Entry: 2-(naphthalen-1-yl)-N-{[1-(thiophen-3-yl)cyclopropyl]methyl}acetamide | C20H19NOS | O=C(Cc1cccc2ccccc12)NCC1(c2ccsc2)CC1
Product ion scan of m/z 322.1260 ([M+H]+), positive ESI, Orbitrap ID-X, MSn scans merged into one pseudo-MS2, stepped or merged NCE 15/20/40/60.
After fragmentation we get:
Peak m/z | 44.9793 | 53.0385 | 56.0494 | 58.9948 | 65.0384 | 70.0650 | 80.0493 | 97.0105 | 99.0261 | 103.0540 | 106.0649 | 109.0104 | 115.0540 | 125.0292 | 137.0418 | 141.0697 | 154.0683 | 186.0913 | 196.0755 | 322.1259
Rel. Int. | 4 | 6 | 21 | 4 | 5 | 19 | 12 | 40 | 7 | 4 | 6 | 11 | 30 | 9 | 17 | 63 | 100 | 25 | 3 | 21
annotation | - | C4H5+ | C3H6N+ | - | - | C4H8N+ | C5H6N+ | C5H5S+ | - | - | - | C6H5S+ | - | C6H7NS+ | C8H9S+ | C11H9+ | C8H12NS+ | C12H12NO+ | C13H10NO+ | C20H20NOS+
